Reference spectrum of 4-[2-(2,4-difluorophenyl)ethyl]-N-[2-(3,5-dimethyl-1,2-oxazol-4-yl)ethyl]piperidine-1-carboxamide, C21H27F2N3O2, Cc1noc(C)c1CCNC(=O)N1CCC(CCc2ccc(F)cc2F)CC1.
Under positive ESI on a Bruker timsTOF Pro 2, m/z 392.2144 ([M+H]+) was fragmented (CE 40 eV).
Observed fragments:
(124.077, 0.03)
(127.036, 1.00) [C7H5F2+]
(141.052, 0.06) [C8H7F2+]
(153.052, 0.12) [C9H7F2+]
(167.071, 0.11)
(181.083, 0.03) [C11H11F2+]
(224.125, 0.02) [C13H16F2N+]
(226.141, 0.64) [C13H18F2N+]
(252.120, 0.07) [C14H16F2NO+]
CCS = 196.4
